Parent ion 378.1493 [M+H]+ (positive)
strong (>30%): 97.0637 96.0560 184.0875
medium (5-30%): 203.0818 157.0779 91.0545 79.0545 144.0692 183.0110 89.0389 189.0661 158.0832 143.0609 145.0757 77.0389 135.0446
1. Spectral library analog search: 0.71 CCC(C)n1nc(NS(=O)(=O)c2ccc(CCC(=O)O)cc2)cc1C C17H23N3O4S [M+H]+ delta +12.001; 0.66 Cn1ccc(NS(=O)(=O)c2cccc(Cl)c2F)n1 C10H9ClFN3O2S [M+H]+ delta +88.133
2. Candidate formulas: C23H20FNO3 (-1.9 ppm), C18H23N3O4S (+2.9 ppm), C16H25F2N3OS2 (+3.5 ppm), C11H17F6N7O (+5.7 ppm); 98 CHNOPSFCl formulas within 10 ppm
3. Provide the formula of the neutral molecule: C18H23N3O4S
4. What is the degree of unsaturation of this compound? 9
5. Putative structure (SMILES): C1CCCC(n2nc(NS(=O)(=O)c3ccc(CC(=O)O)cc3)cc2C)C1
6. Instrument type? Bruker timsTOF Pro 2
7. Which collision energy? 60 eV
8. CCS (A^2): 193.7
